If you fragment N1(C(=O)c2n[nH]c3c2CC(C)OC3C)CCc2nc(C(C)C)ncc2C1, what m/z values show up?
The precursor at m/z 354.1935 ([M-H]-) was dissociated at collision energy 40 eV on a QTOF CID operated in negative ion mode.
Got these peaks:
strong (>30%): 292.157
medium (5-30%): 354.193 310.167 283.157 267.162 202.099 174.103 159.093 149.108 147.093 107.061
weak (<5%): 336.179 160.052 151.088 135.056 132.054
Ion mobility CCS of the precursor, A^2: 211.7
